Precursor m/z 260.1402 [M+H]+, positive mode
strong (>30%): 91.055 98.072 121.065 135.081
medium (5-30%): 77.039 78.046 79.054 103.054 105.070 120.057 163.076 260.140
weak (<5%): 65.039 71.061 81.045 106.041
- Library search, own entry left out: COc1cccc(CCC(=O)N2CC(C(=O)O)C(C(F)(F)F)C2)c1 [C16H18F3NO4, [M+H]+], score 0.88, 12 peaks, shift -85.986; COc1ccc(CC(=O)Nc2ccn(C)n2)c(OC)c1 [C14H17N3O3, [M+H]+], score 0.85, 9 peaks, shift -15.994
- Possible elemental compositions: C12H22NO3P (-3.1 ppm), C14H17N3O2 (+3.3 ppm), C13H22ClNO2 (-3.8 ppm), C9H17F4N3O (+8.3 ppm), C11H21N3O2S (-9.7 ppm); 13 CHNOPSFCl formulas within 10 ppm
- What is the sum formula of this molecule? C14H17N3O2
- Marker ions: 91.055 = benzyl/tropylium; 77.039 = phenyl
- Functional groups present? amide; methoxy; benzene ring; pyrazole
- Resolved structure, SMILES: Cn1cc(NC(=O)CCc2cccc(OC)c2)cn1
- MS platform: Bruker timsTOF Pro 2
- Energy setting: stepped 20/40/60 eV
- Collision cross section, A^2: 161.5
